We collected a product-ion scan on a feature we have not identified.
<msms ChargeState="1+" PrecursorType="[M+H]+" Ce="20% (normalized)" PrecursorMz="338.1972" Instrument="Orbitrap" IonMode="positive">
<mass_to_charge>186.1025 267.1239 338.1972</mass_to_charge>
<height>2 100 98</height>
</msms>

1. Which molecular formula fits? C19H23N5O
2. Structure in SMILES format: Cc1nc(-c2cccnc2)nc2c1CCC(=O)N2CCN1CCCC1
3. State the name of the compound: 4-METHYL-2-(PYRIDIN-3-YL)-8-[2-(PYRROLIDIN-1-YL)ETHYL]-5H,6H,7H,8H-PYRIDO[2,3-D]PYRIMIDIN-7-ONE
